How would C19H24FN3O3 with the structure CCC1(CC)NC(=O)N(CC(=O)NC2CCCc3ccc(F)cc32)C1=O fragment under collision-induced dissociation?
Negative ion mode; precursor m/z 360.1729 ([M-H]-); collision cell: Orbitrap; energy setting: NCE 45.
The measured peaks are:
strong (>30%): 41.998 221.109 247.088 316.110 331.133
medium (5-30%): 125.035 155.082 169.098
